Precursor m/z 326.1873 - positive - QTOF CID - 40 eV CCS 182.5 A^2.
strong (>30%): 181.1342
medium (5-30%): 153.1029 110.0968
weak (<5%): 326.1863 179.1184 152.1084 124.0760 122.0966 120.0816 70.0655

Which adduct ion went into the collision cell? [M+H]+. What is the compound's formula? C19H23N3O2. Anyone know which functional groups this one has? lactam, tertiary amine, benzene ring, piperidine. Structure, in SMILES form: O=C1N(C)CCC12CCN(Cc1cc(-c3ccccc3)on1)CC2. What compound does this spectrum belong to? 2-methyl-8-[(5-phenyl-1,2-oxazol-3-yl)methyl]-2,8-diazaspiro[4.5]decan-1-one.
